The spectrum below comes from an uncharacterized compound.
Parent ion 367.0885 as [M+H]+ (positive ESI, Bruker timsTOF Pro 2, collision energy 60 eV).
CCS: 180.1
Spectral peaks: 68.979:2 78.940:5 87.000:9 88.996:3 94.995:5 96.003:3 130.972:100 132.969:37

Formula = C17H19ClN2O3S
Smiles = CCN(Cc1ccc(Cl)s1)C(=O)COc1ccccc1NC(C)=O
Name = N-[(5-chlorothiophen-2-yl)methyl]-2-(2-acetamidophenoxy)-N-ethylacetamide
